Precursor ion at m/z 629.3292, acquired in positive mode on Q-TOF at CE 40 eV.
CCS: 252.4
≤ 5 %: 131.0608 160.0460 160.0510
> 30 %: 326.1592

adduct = [2M+Na]+
formula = C15H21N5O2
precursor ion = C30H42N10NaO4+
fragments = 326.1592 C15H21N5NaO2+
smiles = Cc1cc(NC(=O)C2CCCOC2c2cnn(C)c2)nn1C
